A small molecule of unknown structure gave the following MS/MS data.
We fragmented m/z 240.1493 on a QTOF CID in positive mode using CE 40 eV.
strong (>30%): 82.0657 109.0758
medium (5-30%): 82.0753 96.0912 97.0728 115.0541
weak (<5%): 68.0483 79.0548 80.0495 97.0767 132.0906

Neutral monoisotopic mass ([M+H]+): 240.1493 - 1.0073 = 239.1420 Da
Tolerance 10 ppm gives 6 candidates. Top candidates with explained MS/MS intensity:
C15H17N3 -0.9 ppm, 92%
C12H18FN3O -5.7 ppm, 80%
C14H22ClN -8.6 ppm, 29%
C8H22N3O3P +9.0 ppm, 16%
Chosen: C15H17N3. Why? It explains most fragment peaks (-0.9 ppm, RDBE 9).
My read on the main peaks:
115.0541 C9H7+, loss of C6H11N3
109.0758 C6H9N2+, loss of C9H9N
97.0767 C5H9N2+, loss of C10H9N
80.0495 C5H6N+, loss of C10H12N2
Substructure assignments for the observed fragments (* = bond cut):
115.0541 *Cc1ccc(C#C)cc1
109.0758 *Cc1c(C)n[nH]c1C
97.0767 *c1c(C)n[nH]c1C
This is [(3,5-dimethyl-1H-pyrazol-4-yl)methyl][(4-ethynylphenyl)methyl]amine (C15H17N3): C(#C)c1ccc(CNCc2c(C)n[nH]c2C)cc1
